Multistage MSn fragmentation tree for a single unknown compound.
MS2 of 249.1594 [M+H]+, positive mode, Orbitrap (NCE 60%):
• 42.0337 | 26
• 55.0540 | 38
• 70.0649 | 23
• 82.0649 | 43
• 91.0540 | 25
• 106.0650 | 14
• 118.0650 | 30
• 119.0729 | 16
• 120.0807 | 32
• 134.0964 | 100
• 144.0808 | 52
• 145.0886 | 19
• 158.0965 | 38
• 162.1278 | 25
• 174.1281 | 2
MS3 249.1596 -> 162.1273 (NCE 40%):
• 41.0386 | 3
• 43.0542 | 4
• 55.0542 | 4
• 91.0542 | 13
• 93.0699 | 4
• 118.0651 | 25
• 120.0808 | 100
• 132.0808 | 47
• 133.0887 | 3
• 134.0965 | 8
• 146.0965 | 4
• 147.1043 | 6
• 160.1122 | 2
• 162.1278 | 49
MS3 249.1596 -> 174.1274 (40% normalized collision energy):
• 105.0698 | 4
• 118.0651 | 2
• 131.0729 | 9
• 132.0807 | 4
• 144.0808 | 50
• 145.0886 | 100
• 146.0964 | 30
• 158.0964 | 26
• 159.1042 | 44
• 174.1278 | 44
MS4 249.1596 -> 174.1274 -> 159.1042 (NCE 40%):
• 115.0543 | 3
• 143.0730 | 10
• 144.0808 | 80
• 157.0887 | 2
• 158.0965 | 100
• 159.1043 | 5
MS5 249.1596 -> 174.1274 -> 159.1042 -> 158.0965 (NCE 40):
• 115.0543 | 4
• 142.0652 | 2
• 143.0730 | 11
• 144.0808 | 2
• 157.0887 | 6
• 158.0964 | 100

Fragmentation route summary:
C14H21N2O2+ -(C3H5NO2)-> C11H16N+
C14H21N2O2+ -(C2H5NO2)-> C12H16N+ -(CH3)-> C11H13N+ -(H)-> C11H12N+
Formula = C14H20N2O2
Smiles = CCC1CN(C)c2ccccc2CN1CC(=O)O
